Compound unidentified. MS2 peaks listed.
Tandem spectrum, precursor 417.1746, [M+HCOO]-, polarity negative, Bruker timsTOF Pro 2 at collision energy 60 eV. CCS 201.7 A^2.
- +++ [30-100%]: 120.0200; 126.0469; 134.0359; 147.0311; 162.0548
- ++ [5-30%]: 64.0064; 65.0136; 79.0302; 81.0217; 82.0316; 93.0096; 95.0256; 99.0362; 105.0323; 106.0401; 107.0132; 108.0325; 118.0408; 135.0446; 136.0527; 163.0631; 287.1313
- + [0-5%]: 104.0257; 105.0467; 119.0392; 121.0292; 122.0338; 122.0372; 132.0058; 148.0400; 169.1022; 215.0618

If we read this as [M+HCOO]-, the neutral should be 417.1746 - 44.9982 = 372.1764 Da.
formula_candidates=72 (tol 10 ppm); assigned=C20H22F2N4O; error=+0.6 ppm; rdbe=11
Given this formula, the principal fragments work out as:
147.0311 C6H3N4O-, loss of C15H20F2O2
134.0359 C6H4N3O-, loss of C15H19F2NO2
126.0469 C5H5FN3-, loss of C16H18FNO3
120.0200 C5H2N3O-, loss of C16H21F2NO2
79.0302 C4H3N2-, loss of C17H20F2N2O3
Here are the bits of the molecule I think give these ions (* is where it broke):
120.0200 *C(=O)Nc1cnn(C)c1*
79.0302 *c1cnn(C)c1*
Record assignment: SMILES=Cn1ncc(NC(=O)NCC(C)(C)c2ccc3ccccc3c2)c1C(F)F; formula=C20H22F2N4O
